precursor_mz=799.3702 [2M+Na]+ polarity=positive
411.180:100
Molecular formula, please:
C23H24N4O2
Formula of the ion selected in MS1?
C46H48N8NaO4+
Which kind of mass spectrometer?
Bruker timsTOF Pro 2
Which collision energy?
40 eV
CCS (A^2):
271.0
